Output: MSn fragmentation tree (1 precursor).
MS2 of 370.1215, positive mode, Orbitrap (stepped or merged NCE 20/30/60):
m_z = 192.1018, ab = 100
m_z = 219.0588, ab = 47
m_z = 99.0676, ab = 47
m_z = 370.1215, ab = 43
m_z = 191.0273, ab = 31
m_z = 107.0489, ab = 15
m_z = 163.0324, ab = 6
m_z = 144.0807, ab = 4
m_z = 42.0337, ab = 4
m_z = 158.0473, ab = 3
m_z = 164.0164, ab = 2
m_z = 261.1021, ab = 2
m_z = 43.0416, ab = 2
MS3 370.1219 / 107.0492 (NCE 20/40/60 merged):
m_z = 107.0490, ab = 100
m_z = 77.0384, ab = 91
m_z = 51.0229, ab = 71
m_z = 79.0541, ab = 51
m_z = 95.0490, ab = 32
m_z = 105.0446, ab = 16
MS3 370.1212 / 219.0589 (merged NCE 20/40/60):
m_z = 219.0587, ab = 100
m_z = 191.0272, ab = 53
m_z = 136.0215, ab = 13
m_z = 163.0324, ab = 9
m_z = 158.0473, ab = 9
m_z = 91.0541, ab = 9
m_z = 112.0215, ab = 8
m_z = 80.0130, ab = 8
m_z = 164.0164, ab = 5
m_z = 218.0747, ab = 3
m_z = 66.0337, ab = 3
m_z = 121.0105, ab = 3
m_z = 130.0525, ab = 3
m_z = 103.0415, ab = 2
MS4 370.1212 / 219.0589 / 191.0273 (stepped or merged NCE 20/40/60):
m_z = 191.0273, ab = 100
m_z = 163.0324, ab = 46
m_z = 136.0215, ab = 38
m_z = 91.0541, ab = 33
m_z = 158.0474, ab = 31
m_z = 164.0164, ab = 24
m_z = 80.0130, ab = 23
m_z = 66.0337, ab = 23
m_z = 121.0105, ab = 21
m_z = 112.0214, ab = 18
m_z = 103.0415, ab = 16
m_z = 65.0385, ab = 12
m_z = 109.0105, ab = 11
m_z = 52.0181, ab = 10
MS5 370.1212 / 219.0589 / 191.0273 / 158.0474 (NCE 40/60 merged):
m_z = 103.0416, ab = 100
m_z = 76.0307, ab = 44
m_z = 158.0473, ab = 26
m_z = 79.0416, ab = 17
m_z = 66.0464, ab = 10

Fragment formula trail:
C19H20N3O3S+, minus C12H13N3O2S gives C7H7O+
C19H20N3O3S+, minus C8H9NO2 gives C11H11N2OS+, minus C2H4 gives C9H7N2OS+, minus HS gives C9H6N2O+
Q: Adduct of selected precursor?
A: [M+H]+
Q: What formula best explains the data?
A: C19H19N3O3S
Q: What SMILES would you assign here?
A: O=C(COc1ccccc1)NCCCn1nc(-c2cccs2)ccc1=O
